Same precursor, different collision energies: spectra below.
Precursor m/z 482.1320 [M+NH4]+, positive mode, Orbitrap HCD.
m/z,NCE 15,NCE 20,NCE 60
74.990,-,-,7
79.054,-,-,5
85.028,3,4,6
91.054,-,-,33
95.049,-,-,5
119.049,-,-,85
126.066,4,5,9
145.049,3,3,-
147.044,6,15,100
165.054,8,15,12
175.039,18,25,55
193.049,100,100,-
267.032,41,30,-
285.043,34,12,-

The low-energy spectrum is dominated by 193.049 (C10H9O4+), the high-energy spectrum by 147.044 (C9H7O2+).
{"formula": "C18H24O12S", "class": "Lipids and lipid-like molecules / Prenol lipids", "name": "paederosidic acid", "smiles": "CSC(=O)OCC1=CC(O)C2C(C(=O)O)=COC(OC3OC(CO)C(O)C(O)C3O)C12", "reported_from": "Paederia scandens, Paederia foetida, among others"}
